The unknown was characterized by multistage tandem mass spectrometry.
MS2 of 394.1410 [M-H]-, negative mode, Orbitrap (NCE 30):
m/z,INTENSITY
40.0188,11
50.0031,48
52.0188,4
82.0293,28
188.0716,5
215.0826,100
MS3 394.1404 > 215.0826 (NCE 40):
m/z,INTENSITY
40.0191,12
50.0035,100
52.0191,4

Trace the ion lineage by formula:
C21H20N3O5- -(C9H9NO3)-> C12H11N2O2-
State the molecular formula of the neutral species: C21H21N3O5
What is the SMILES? COc1cc(NC(=O)c2nn(-c3ccc(C)cc3)c(=O)cc2OC)cc(OC)c1
